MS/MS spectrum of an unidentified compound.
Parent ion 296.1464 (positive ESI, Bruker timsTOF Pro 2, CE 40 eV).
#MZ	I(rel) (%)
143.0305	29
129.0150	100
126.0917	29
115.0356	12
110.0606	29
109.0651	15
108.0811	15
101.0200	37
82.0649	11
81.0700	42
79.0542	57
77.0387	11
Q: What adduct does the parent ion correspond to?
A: [M+H]+
Q: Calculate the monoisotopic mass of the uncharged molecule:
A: 295.1384
Q: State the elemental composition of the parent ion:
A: C16H20F2NO2+
Q: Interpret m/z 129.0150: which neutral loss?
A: C10H17NO
Q: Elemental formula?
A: C16H19F2NO2
Q: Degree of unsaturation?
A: 7
Q: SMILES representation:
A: C#CCC(C)(C)C(=O)NC(C)COc1ccc(F)cc1F
